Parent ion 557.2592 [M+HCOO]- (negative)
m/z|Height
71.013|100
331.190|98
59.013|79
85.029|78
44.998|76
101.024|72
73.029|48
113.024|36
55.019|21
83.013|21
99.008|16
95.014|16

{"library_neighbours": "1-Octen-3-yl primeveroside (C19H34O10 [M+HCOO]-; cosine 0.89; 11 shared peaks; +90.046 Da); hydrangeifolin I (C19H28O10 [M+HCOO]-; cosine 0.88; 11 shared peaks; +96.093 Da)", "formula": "C26H40O10", "fragments": "331.190 C20H27O4-, 113.024 C5H5O3-, 101.024 C4H5O3-, 85.029 C4H5O2-, 73.029 C3H5O2-, 71.013 C3H3O2-, 59.013 C2H3O2-, 44.998 CHO2-", "class": "Carbohydrates and carbohydrate conjugates", "np_class": "Terpenoids; Diterpenoids", "smiles": "C=C1CCC2C(C)(CO)C(OC3OC(CO)C(O)C(O)C3O)CCC2(C)C1CC=C1C(=O)OCC1O", "name": "3-O-beta-D-Glucopyranosylandrographolide", "reported_from": "Andrographis paniculata", "instrument": "Orbitrap ID-X", "collision_energy": "NCE 60%"}
